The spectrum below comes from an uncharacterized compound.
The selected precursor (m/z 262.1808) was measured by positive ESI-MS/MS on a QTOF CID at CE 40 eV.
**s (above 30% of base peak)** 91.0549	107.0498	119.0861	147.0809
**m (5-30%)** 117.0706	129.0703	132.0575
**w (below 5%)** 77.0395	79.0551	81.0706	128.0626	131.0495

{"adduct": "[M+H]+", "fragments": "147.0809 C10H11O+; 132.0575 C9H8O+; 129.0703 C10H9+; 128.0626 C10H8+; 119.0861 C9H11+; 117.0706 C9H9+; 107.0498 C7H7O+; 91.0549 C7H7+", "formula": "C16H23NO2", "groups": "alcohol; secondary amine; benzene ring", "smiles": "OC1CCC(NC2CCCOc3ccccc32)CC1"}
